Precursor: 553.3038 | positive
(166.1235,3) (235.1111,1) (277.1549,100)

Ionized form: [2M+H]+
Predicted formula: C15H20N2O3
Compound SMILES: Cc1cc(NC(=O)C2CCC(=O)N2)ccc1OC(C)C
Instrument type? Bruker timsTOF Pro 2
Energy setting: 20 eV
CCS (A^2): 232.7
